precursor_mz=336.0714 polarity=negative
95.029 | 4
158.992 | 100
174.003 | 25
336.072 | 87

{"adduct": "[M-H]-", "candidate_formulas": "C16H16FNO4S (+0.8 ppm), C10H18F3NO6S (-6.0 ppm), C8H15ClF3N5O4 (+6.6 ppm), C14H15F4NO2S (+8.1 ppm), C8H17F2N3O7S (+9.3 ppm); 80 CHNOPSFCl formulas within 10 ppm", "formula": "C16H16FNO4S", "fragments": "174.003 C6H5FNO2S-, 158.992 C6H4FO2S-, 95.029 C6H4F-", "smiles": "O=C(O)C(CCc1ccccc1)NS(=O)(=O)c1cccc(F)c1", "name": "(2S)-2-(3-fluorobenzenesulfonamido)-4-phenylbutanoic acid", "instrument": "Bruker timsTOF Pro 2", "collision_energy": "20 eV", "ccs": "186.2"}
